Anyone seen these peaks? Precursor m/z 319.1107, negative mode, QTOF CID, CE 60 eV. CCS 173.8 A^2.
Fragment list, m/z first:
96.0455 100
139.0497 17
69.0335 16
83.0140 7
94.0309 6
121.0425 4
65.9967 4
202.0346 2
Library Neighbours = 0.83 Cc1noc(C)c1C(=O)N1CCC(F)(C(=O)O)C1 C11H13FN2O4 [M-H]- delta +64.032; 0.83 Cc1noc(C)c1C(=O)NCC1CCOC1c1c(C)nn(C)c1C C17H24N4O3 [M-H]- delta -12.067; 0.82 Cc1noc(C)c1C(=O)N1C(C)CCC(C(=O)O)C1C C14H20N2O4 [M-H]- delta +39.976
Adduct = [M-H]-
Candidate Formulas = C10H21N6O2PS (-1.4 ppm), C17H13FN6 (-1.9 ppm), C16H17FN2O4 (+2.3 ppm), C10H22ClFN2O6 (+9.2 ppm); 58 CHNOPSFCl formulas within 10 ppm
Formula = C16H17FN2O4
Fragments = 139.0497 C6H7N2O2-; 96.0455 C5H6NO-; 69.0335 C4H5O-
Groups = carboxylic acid, amide, benzene ring, aryl fluoride
Smiles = O=C(O)CC(C)(NC(=O)c1c(C)noc1C)c1cccc(F)c1
